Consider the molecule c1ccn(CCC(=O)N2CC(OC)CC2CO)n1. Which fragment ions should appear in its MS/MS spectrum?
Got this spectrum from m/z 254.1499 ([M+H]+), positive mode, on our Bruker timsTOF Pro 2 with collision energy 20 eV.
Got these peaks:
strong (>30%): 186.1128 [C9H16NO3+] 168.1022 [C9H14NO2+] 123.0556 [C6H7N2O+]
medium (5-30%): 132.1023 [C6H14NO2+] 114.0917 [C6H12NO+]
weak (<5%): 254.1503 [C12H20N3O3+] 82.0658 [C5H8N+]
